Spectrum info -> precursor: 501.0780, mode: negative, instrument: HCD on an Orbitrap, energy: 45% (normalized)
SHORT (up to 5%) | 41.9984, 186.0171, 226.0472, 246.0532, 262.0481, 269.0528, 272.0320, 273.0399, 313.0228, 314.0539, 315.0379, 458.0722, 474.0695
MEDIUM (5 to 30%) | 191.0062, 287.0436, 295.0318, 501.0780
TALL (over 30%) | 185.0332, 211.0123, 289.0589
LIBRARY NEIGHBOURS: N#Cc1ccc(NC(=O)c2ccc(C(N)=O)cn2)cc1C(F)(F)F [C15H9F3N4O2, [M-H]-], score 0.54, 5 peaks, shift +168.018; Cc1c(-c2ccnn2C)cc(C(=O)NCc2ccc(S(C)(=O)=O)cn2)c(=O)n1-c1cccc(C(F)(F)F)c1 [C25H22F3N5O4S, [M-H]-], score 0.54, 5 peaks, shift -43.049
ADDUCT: [M-H]-
FORMULA: C24H12F6N4O2
FRAGMENTS: 289.0589 C15H8F3N2O-; 211.0123 C9H2F3N2O-; 185.0332 C8H4F3N2-
GROUPS: amide, nitrile, benzene ring, trifluoromethyl
SMILES: c1(C#N)ccc(NC(=O)c2cccc(C(=O)Nc3ccc(C#N)c(C(F)(F)F)c3)c2)cc1C(F)(F)F
NAME: DJ-V-159
